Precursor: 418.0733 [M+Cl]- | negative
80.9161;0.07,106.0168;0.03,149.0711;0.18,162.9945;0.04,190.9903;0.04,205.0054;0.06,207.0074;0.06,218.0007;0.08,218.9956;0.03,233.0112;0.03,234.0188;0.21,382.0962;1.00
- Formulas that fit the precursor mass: C20H18ClN3O3 (+0.6 ppm), C21H13F4N3 (-1.7 ppm), C12H16F3N5O6 (-3.6 ppm), C18H22FNO3S2 (+3.6 ppm); 66 CHNOPSFCl formulas within 5 ppm
- State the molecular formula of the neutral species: C20H18ClN3O3
- Major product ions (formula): 382.0962 C20H17ClN3O3-, 218.0007 C11H5ClNO2-, 205.0054 C11H6ClO2-
- Proposed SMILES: c1ccccc1NCC(=O)NN=Cc1ccc(-c2ccc(OC)c(Cl)c2)o1
- MS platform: Orbitrap ID-X
- Energy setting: merged NCE 15/20/60
